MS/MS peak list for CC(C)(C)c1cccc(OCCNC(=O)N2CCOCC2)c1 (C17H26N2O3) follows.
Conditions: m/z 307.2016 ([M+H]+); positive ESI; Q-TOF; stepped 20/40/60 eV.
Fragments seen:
<peak mz="70.0295" i="109"/>(C3H4NO+) <peak mz="88.0764" i="82"/>(C4H10NO+) <peak mz="114.0555" i="211"/>(C5H8NO2+) <peak mz="157.0976" i="999"/>(C7H13N2O2+) <peak mz="307.2021" i="150"/>(C17H27N2O3+)
